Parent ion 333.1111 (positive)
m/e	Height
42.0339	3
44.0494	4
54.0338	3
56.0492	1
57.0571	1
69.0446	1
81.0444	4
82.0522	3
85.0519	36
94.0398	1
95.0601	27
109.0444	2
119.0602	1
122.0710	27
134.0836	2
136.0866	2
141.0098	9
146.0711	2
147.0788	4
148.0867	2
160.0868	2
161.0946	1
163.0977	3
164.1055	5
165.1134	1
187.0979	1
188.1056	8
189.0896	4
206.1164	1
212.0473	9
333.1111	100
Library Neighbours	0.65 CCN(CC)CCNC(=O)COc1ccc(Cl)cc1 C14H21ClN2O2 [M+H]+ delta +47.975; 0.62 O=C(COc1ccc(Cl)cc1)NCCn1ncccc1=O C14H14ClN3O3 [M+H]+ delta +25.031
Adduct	[M+H]+
Formula	C16H17ClN4O2
Groups	amide; benzene ring; imidazole; pyrazole; aryl chloride
Smiles	Cc1cc2n(CCNC(=O)COc3ccc(Cl)cc3)ccn2n1
Instrument	Orbitrap ID-X, MSn scans merged into one pseudo-MS2
Collision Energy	NCE 15/20/30/40/60 merged
